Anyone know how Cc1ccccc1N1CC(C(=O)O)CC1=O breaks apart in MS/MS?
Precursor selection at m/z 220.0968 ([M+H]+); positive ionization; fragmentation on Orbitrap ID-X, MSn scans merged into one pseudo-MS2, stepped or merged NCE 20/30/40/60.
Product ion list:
65.0385 / 0.424
91.0541 / 0.629 [C7H7+]
92.0619 / 0.035 [C7H8+]
93.0697 / 0.040 [C7H9+]
120.0806 / 1.000 [C8H10N+]
174.0914 / 0.095 [C11H12NO+]
202.0862 / 0.032 [C12H12NO2+]
220.0968 / 0.388 [C12H14NO3+]
